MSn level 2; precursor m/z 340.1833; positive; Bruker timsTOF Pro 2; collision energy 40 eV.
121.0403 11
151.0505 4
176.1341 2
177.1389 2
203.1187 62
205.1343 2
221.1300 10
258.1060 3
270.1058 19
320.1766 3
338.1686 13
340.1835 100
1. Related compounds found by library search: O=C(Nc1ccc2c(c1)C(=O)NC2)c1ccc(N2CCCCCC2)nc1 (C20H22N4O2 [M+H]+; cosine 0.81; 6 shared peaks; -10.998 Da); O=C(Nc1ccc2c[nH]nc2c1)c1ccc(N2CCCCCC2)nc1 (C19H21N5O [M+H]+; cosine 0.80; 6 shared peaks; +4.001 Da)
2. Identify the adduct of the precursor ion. [M+H]+
3. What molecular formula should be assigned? C17H23F2N3O2
4. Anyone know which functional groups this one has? amide; alcohol; pyridine; pyrrolidine
5. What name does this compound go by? {1-[6-(azepan-1-yl)pyridine-3-carbonyl]-4,4-difluoropyrrolidin-2-yl}methanol
6. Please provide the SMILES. O=C(c1ccc(N2CCCCCC2)nc1)N1CC(F)(F)CC1CO
